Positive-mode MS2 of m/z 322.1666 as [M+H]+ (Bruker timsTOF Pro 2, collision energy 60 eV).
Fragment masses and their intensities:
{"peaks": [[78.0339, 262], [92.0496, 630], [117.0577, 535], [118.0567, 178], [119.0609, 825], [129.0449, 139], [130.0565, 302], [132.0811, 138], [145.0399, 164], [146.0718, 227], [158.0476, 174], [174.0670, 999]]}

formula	C18H19N5O
smiles	NCc1ccc2nc(C(=O)N3CCCC3c3ccccn3)cn2c1
name	1-{2-[2-(pyridin-2-yl)pyrrolidine-1-carbonyl]imidazo[1,2-a]pyridin-6-yl}methanamine
